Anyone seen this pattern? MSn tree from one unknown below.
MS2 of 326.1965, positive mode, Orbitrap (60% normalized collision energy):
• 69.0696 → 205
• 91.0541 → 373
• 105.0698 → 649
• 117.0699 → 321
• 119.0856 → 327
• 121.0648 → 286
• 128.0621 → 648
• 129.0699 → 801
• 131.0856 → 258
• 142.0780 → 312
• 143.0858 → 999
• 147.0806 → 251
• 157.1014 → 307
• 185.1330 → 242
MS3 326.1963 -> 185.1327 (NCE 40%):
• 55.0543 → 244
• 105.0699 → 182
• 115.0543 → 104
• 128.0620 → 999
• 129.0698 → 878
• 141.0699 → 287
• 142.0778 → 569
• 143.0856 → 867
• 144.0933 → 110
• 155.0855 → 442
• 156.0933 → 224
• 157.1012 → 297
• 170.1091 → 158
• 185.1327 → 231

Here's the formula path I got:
C17H28NO5+ -(C3H11NO5)-> C14H17+
Adduct:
[M+NH4]+
Identify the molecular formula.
C17H24O5
Assign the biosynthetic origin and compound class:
Terpenoids > Sesquiterpenoids
Annotated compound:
Inulicin
Any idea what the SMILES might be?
OC1C(C(C)CCCOC(C)=O)=C(C)CC2OC(=O)C(=C)C21
Reported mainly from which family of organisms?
Asteraceae
